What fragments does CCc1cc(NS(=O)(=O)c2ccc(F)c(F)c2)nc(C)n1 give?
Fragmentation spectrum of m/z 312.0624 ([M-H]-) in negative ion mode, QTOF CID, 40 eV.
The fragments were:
strong (>30%): 136.0882 [C7H10N3-]
medium (5-30%): 95.0620 [C5H7N2-] 120.0572 [C6H6N3-] 128.0319 193.0598 233.0760 248.1009 312.0630 [C13H12F2N3O2S-]
weak (<5%): 129.0154 169.0574 232.0697
CCS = 167.2
